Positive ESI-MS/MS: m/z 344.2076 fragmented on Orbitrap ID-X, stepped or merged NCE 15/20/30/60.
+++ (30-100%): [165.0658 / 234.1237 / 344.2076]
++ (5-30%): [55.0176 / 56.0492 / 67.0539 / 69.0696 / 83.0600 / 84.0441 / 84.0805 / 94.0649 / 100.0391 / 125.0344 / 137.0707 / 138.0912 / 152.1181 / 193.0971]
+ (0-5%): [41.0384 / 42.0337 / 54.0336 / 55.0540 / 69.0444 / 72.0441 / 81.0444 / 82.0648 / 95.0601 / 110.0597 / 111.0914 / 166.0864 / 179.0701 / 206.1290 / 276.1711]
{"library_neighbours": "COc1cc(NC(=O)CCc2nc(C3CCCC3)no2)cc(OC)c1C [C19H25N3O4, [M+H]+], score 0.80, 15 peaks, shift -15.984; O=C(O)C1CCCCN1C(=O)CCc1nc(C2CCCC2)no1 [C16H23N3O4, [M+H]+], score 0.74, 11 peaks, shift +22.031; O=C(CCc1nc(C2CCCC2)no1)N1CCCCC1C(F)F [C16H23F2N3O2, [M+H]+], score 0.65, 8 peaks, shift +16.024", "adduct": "[M+H]+", "neutral_mass": "343.2008", "formula": "C18H25N5O2", "groups": "amide; piperidine; pyrazole", "smiles": "O=C(CCc1nc(C2CCCC2)no1)N1CCC(n2cccn2)CC1"}
